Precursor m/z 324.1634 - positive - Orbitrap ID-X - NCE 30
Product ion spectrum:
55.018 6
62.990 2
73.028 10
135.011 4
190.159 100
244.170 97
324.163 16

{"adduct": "[M+H]+", "formula": "C17H25NO3S", "smiles": "CS(=O)(=O)CCC(=O)N1CCC(CCc2ccccc2)CC1"}
